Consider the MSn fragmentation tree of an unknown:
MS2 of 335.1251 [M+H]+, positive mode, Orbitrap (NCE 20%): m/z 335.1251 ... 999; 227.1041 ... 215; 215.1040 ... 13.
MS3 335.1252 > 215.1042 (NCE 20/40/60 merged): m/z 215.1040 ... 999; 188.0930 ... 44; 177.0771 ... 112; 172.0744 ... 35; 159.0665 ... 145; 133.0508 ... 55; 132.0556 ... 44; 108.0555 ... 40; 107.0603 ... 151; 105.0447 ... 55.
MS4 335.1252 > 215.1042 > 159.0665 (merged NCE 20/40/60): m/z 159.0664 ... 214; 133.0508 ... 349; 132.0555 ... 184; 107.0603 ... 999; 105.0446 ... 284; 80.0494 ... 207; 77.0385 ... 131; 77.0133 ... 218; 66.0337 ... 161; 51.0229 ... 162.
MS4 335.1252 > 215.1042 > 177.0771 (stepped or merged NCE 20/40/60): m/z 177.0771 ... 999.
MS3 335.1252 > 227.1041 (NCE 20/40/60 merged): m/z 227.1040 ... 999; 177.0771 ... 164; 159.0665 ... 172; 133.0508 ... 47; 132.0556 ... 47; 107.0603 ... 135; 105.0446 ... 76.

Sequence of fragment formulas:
C17H15N6O2+ -(C7H4O2)-> C10H11N6+ -(C2H4N2)-> C8H7N4+
C17H15N6O2+ -(C6H4O2)-> C11H11N6+
Q: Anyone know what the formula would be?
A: C17H14N6O2
Q: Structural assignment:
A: Cn1nccc1-c1ccnc2nc(C3COc4ccccc4O3)nn12
